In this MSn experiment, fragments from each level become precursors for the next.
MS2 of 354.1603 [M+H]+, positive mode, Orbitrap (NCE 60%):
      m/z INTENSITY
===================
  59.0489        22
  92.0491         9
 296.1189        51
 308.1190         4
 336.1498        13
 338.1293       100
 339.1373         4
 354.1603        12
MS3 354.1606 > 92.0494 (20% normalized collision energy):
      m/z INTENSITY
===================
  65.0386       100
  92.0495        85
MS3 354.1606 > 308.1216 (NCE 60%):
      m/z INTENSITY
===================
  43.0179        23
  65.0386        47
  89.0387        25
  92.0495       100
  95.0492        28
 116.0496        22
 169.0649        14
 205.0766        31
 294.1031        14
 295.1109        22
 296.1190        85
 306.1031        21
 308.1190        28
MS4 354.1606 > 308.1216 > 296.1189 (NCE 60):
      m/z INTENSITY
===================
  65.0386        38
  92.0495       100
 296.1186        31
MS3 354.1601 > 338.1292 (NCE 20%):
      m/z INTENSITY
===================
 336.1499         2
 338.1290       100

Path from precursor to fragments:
C23H20N3O+ -(H4N3)-> C23H16O+ -(C)-> C22H16O+
C23H20N3O+ -(CH4)-> C22H16N3O+
Question: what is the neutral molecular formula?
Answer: C23H19N3O
Question: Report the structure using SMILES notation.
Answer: c12cc(C(C)(C)O)ccc1n(-c1cccc(-c3ccccc3C#N)c1)cn2
